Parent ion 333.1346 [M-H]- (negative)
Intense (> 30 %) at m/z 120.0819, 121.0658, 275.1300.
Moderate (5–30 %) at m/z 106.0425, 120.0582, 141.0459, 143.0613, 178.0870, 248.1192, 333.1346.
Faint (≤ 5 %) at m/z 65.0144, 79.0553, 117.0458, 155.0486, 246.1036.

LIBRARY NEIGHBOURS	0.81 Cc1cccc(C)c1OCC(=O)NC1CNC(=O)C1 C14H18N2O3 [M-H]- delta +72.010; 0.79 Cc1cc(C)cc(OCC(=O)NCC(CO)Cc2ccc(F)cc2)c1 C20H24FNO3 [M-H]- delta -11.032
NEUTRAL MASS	334.1430
FORMULA	C19H18N4O2
FRAGMENTS	275.1300 C17H15N4-; 178.0870 C10H12NO2-; 143.0613 C9H7N2-; 141.0459 C9H5N2-; 121.0658 C8H9O-; 120.0819 C8H10N-; 120.0582 C8H8O-; 106.0425 C7H6O-
SMILES	Cc1cc(C)cc(OCC(=O)NN=Cc2cnc3ccccc3n2)c1
INSTRUMENT	Orbitrap ID-X, MSn scans merged into one pseudo-MS2
COLLISION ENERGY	merged NCE 20/30/40/60
